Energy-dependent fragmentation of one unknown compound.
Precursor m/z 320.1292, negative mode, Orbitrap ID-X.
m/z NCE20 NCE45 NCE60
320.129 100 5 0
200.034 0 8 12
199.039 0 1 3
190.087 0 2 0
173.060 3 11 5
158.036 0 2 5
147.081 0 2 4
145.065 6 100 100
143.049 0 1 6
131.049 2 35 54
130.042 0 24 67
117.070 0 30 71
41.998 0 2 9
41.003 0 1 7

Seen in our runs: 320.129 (C20H18NO3-) tops the low-energy scan, 145.065 (C10H9O-) tops the high-energy scan.
ADDUCT	[M-H]-
FRAGMENTS	200.034 C11H6NO3-; 173.060 C11H9O2-; 145.065 C10H9O-; 131.049 C9H7O-; 130.042 C9H6O-; 117.070 C9H9-
FORMULA	C20H19NO3
SMILES	CC(=O)C1=C(O)C(=O)N(C(C)c2ccccc2)C1c1ccccc1
